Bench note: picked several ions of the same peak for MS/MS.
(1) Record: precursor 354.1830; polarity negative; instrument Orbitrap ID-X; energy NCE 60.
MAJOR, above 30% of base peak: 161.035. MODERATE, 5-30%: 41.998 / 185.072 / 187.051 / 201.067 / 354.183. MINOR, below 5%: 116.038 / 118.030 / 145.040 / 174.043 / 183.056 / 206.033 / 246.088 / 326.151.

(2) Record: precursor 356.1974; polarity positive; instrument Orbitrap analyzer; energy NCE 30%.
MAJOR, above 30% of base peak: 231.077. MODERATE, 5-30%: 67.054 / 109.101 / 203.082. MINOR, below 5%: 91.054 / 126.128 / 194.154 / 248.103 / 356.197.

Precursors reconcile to 355.1903 from 354.1830 as [M-H]-, 355.1901 from 356.1974 as [M+H]+.
formula	C20H25N3O3
fragments	from the [M+H]+ precursor, 231.077 C12H11N2O3+, 203.082 C11H11N2O2+, 109.101 C8H13+, 67.054 C5H7+
smiles	O=C(CCCn1c(=O)[nH]c2ccccc2c1=O)NCCC1=CCCCC1
